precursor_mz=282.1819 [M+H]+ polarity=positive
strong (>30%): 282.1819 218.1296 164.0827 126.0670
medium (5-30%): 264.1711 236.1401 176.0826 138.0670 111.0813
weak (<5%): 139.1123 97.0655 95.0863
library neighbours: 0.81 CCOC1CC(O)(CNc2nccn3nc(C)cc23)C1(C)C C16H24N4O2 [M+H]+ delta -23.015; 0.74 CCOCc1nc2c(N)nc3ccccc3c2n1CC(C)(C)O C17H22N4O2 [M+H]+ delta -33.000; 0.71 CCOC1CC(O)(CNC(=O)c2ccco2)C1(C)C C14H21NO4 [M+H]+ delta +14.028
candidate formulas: C11H24FN3O4 (-1.6 ppm), C14H23N3O3 (+2.4 ppm), C12H28NO4P (-3.5 ppm), C12H20FN7 (-6.4 ppm); 11 CHNOPSFCl formulas within 10 ppm
formula: C14H23N3O3
smiles: CCOC1CC(O)(CNc2nccc(OC)n2)C1(C)C
instrument: Bruker timsTOF Pro 2
collision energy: 20 eV
ccs: 166.5
